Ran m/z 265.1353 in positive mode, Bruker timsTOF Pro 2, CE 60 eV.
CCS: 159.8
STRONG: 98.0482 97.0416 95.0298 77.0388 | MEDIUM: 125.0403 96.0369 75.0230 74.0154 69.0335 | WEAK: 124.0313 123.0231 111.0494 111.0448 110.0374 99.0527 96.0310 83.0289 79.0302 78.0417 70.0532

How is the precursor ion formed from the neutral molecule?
[M+H]+
MolecularFormula:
C14H17FN2O2
What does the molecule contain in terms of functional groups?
benzene ring; aryl fluoride
SMILES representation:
CC(C)(C)Cc1nnc(COc2ccccc2F)o1
